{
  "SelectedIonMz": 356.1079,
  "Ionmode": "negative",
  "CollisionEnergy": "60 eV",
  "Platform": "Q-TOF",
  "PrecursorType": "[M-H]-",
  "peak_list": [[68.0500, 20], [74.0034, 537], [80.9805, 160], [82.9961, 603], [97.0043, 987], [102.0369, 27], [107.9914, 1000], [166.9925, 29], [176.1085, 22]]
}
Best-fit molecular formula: C18H19N3O3S. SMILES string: CCCC(NC(=O)Cn1nc(-c2cccs2)oc1=O)c1ccccc1. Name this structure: 2-[2-oxo-5-(thiophen-2-yl)-2,3-dihydro-1,3,4-oxadiazol-3-yl]-N-(1-phenylbutyl)acetamide.
